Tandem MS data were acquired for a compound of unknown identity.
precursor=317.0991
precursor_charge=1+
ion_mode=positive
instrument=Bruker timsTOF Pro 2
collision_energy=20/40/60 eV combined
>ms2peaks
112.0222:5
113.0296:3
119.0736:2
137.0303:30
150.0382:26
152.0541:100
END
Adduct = [M+H]+
Fragments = 152.0541 C8H10NS+, 150.0382 C8H8NS+, 137.0303 C7H7NS+, 112.0222 C5H6NS+
Formula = C13H20N2O3S2
Groups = methoxy; sulfonamide; thiazole
Name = N-[cyclopropyl(4-methyl-1,3-thiazol-2-yl)methyl]-1-(methoxymethyl)cyclopropane-1-sulfonamide
Smiles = COCC1(S(=O)(=O)NC(c2nc(C)cs2)C2CC2)CC1
